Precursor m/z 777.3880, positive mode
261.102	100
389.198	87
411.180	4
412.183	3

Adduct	[2M+H]+
Neutral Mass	388.1899
Formula	C23H24N4O2
Fragments	389.198 C23H25N4O2+, 261.102 C17H13N2O+
Smiles	Cc1ccccc1-c1nn(-c2ccccc2)cc1C(=O)NC1CCC(=O)N(C)C1
Instrument	Bruker timsTOF Pro 2
Collision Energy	40 eV
Ccs	269.5
